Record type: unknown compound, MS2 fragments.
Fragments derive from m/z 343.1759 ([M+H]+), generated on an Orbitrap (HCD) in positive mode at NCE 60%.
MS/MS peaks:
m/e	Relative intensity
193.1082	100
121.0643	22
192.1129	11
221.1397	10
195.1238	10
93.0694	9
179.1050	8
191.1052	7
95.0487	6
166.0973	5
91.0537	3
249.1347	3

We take [M+H]+, so the intact neutral weighs 343.1759 - 1.0073 = 342.1686 Da.
26 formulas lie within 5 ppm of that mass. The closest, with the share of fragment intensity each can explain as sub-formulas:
C13H23ClN8O +0.8 ppm, 100%
C12H23N8O2P +1.4 ppm, 100%
C18H22N4O3 -1.7 ppm, 100%
C11H19FN10O2 +2.9 ppm, 100%
C11H22N10OS -3.7 ppm, 100%
Coverage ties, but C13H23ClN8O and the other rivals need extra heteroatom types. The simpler C18H22N4O3 is right (-1.7 ppm; RDBE 10).
Candidate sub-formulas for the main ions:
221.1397 C11H17N4O+, loss of C7H6O2
195.1238 C9H15N4O+, loss of C9H8O2
193.1082 C9H13N4O+, loss of C9H10O2
191.1052 C10H13N3O+, loss of C8H10NO2
179.1050 C9H13N3O+, loss of C9H10NO2
121.0643 C8H9O+, loss of C10H14N4O2
93.0694 C7H9+, loss of C11H14N4O3
Putative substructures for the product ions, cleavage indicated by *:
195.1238 *NCc1nccc(N2CCOCC2)n1
193.1082 *NCc1nccc(N2CCOCC2)n1
179.1050 *Cc1nccc(N2CCOCC2)n1
121.0643 *C(C)Oc1ccccc1
It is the C18H22N4O3 compound drawn as CC(Oc1ccccc1)C(=O)NCc1nccc(N2CCOCC2)n1.
Chiral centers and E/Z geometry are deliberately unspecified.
